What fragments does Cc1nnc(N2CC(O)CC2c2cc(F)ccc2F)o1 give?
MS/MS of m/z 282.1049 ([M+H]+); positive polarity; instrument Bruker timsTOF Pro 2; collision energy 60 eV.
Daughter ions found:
- MAJOR: 83.0245 [C3H3N2O+], 164.0445, 133.0455
- MODERATE: 127.0362 [C7H5F2+], 125.0395, 145.0458, 115.0552, 99.0240
CCS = 158.3
